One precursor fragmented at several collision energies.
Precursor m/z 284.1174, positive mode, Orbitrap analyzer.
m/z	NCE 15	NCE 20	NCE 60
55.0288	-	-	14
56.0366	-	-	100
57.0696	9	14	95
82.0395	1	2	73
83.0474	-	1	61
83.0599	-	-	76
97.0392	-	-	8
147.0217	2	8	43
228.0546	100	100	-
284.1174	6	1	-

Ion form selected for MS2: [M+H]+. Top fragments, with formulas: 228.0546 C7H10N5O2S+; 147.0217 C4H7N2O2S+; 83.0599 C4H7N2+; 83.0474 C3H5N3+; 82.0395 C3H4N3+; 57.0696 C4H9+. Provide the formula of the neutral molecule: C11H17N5O2S. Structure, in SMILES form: Cn1nccc1S(=O)(=O)Nc1cnn(C(C)(C)C)c1.
